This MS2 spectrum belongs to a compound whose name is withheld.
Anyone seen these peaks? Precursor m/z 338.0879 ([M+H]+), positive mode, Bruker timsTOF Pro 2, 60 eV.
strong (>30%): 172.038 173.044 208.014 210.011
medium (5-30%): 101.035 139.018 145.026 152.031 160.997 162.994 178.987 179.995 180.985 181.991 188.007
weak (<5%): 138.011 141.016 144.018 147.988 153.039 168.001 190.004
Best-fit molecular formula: C13H15ClF3N3O2. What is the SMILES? CC(C)NC(=O)NC(=O)CNc1ccc(Cl)c(C(F)(F)F)c1.
